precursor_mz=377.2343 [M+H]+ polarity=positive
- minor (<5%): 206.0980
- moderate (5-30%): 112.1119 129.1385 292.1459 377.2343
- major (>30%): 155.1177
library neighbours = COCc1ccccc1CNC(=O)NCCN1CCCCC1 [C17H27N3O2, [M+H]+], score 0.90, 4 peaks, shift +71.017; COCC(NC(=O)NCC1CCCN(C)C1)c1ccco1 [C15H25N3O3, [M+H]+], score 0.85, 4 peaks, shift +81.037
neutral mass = 376.2275
formula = C20H29FN4O2
rdbe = 8
smiles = O=C(NCCN1CCCCC1)NC1CCN(C(=O)c2ccccc2F)CC1
instrument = Orbitrap ID-X
collision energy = NCE 30
